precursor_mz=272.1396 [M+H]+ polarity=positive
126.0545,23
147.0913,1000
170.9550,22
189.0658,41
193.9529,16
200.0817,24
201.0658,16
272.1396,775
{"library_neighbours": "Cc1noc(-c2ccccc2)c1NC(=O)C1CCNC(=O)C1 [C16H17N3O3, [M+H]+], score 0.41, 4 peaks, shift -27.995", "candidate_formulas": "C15H17N3O2 (+0.9 ppm), C8H17N9S (-1.6 ppm), C12H21ClF3N (+3.2 ppm); 9 CHNOPSFCl formulas within 5 ppm", "formula": "C15H17N3O2", "groups": "amide, furan, pyrimidine", "smiles": "O=C(Cc1ccco1)NC1CCCc2nc(C)ncc21", "instrument": "Orbitrap ID-X", "collision_energy": "NCE 20%"}
